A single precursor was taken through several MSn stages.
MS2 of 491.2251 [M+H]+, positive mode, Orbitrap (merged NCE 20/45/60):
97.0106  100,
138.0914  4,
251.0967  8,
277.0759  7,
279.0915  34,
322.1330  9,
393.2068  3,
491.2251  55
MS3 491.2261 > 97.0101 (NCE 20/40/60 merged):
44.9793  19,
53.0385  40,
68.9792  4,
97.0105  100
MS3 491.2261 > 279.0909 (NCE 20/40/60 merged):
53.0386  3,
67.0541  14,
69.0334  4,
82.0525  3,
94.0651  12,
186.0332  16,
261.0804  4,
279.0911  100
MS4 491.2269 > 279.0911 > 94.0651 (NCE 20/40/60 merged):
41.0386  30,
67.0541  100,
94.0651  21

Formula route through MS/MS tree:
C23H35N6O2S2+ -(C18H30N6O2S)-> C5H5S+
C23H35N6O2S2+ -(C11H20N2S)-> C12H15N4O2S+ -(C6H7N3O2S)-> C6H8N+
1. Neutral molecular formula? C23H34N6O2S2
2. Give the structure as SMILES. CCCCN(CCNC(=O)C1CCCN(c2nnc(N3CCCC3=O)s2)C1)Cc1cccs1
